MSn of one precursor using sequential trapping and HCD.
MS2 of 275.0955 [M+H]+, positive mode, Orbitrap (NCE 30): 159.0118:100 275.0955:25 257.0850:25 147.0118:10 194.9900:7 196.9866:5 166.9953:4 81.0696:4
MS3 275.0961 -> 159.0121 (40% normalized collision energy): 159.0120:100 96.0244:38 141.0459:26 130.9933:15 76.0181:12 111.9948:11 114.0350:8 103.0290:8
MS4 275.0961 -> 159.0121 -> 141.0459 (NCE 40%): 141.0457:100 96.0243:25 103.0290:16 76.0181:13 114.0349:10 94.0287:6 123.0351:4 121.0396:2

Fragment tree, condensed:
C12H17ClFN2O2+ -(C6H12O2)-> C6H5ClFN2+
Question: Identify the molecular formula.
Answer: C12H16ClFN2O2
Question: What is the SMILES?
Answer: OC1(CCNc2c(F)cncc2Cl)CCOCC1
